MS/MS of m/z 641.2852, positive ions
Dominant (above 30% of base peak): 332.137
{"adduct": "[2M+Na]+", "neutral_mass": "309.1477", "formula": "C18H19N3O2", "fragments": "332.137 C18H19N3NaO2+", "rdbe": "11", "instrument": "Bruker timsTOF Pro 2", "collision_energy": "20/40/60 eV combined", "ccs": "259.0"}
